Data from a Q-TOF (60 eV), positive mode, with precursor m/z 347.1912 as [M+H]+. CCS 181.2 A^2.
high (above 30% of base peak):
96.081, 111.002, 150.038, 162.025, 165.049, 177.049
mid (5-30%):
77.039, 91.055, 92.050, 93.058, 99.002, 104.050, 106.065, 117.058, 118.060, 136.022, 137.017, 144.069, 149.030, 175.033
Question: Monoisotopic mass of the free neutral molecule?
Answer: 346.1827
Question: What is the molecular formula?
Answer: C18H26N4OS
Question: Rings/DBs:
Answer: 8
Question: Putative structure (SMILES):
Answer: CC(C)C(=O)NC1CCCN(Cc2c(C3CC3)nc3sccn23)C1
